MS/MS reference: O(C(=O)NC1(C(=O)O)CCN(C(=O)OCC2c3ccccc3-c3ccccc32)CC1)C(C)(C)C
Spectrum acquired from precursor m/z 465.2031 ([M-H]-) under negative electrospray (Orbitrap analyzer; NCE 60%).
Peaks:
126.0562;100 <C6H8NO2->, 169.0622;50 <C7H9N2O3->, 60.0089;28 <CH2NO2->
113.0358;20, 41.9983;18 <CNO->, 97.0772;17 <C5H9N2->
165.0711;11 <C13H9->, 82.0662;6 <C5H8N->, 52.0191;4 <C3H2N->
